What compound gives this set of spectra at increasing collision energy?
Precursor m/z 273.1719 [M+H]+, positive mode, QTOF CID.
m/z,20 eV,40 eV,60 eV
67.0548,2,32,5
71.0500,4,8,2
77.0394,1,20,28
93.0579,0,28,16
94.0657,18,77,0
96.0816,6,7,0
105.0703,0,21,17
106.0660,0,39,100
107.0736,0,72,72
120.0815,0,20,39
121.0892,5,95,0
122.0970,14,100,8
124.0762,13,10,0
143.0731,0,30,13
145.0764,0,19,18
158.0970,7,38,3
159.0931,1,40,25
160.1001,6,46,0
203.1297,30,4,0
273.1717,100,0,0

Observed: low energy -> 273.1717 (C15H21N4O+) base peak; high energy -> 106.0660 (C7H8N+) base peak.
FORMULA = C15H20N4O
SMILES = n1nc(CNc2c(C)cccc2C)cn1C1CCOC1
NAME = 2,6-dimethyl-N-{[1-(oxolan-3-yl)-1H-1,2,3-triazol-4-yl]methyl}aniline
